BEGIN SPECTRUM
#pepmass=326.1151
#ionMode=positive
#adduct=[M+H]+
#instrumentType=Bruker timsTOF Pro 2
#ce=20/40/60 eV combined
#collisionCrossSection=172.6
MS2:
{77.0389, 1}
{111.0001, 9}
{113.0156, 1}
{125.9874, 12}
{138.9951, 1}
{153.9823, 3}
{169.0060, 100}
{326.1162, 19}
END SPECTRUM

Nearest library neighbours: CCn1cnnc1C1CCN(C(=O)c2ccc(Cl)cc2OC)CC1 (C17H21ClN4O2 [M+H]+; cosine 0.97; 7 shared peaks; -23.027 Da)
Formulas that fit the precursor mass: C16H20ClNO4 (-0.8 ppm), C12H18F3N3O2S (+2.0 ppm), C14H16F5NO2 (-7.1 ppm), C11H16N7O3P (+8.0 ppm), C9H20Cl2F3N5 (+9.3 ppm); 56 CHNOPSFCl formulas within 10 ppm
What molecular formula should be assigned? C16H20ClNO4
Composition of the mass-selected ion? C16H21ClNO4+
Top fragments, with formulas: 169.0060 C8H6ClO2+, 125.9874 C6H3ClO+, 111.0001 C6H4Cl+
Contained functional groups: carboxylic acid; amide; methoxy; benzene ring; piperidine; aryl chloride
Proposed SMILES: COc1cc(Cl)ccc1C(=O)N1CCCC(CCC(=O)O)C1
Compound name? 3-[1-(4-chloro-2-methoxybenzoyl)piperidin-3-yl]propanoic acid
